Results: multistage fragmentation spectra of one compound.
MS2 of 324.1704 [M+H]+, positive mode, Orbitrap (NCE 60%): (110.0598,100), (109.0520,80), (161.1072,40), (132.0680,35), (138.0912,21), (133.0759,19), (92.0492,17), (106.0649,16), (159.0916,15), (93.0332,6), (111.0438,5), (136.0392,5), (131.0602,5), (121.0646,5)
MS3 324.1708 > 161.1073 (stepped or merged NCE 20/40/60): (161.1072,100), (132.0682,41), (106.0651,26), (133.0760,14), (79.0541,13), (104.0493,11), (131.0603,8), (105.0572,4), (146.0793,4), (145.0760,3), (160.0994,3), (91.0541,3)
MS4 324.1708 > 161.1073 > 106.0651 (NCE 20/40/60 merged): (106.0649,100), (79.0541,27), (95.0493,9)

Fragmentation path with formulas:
C19H22N3O2+ -(C9H9NO2)-> C10H13N2+ -(C3H5N)-> C7H8N+
{"formula": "C19H21N3O2", "name": "1-(2-ethoxyphenyl)-3-(1-ethyl-1H-indol-3-yl)urea", "smiles": "CCOc1ccccc1NC(=O)Nc1cn(CC)c2ccccc12"}
